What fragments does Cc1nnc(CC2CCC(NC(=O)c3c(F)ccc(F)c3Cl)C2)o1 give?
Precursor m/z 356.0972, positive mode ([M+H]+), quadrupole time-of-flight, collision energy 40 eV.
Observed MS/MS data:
weak | 123.0921 [C7H11N2+]
medium | 192.0033 [C7H5ClF2NO+], 146.9814 [C6H2ClF2+]
strong | 174.9761 [C7H2ClF2O+], 165.1028, 99.0556 [C4H7N2O+]
